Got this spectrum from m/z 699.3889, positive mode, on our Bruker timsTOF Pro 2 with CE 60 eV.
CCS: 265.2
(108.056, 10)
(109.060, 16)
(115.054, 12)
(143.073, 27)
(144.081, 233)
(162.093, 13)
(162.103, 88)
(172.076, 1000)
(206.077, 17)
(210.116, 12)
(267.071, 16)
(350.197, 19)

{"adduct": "[2M+H]+", "formula": "C20H23N5O", "smiles": "O=C(NC1CCN(c2ncccn2)CC1)c1cccc(N2CC=CC2)c1"}
